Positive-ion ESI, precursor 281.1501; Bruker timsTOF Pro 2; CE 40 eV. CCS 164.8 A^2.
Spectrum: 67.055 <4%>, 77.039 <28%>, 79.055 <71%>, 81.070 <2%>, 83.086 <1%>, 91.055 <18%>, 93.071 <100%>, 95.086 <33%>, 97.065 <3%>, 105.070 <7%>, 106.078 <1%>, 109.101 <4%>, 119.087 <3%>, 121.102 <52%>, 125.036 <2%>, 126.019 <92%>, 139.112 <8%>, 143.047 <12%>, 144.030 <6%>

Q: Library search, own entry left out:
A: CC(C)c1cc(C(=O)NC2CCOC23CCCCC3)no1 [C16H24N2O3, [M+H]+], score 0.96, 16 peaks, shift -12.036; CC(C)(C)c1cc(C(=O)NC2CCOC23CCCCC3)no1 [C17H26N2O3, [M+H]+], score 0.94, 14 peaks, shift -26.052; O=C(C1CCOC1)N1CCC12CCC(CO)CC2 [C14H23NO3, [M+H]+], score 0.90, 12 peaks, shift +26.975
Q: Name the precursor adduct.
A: [M+H]+
Q: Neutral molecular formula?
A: C14H20N2O4
Q: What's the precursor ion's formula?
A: C14H21N2O4+
Q: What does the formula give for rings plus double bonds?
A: 6
Q: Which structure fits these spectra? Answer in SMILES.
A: O=C(NC1CCOC12CCCCC2)c1cc(CO)on1
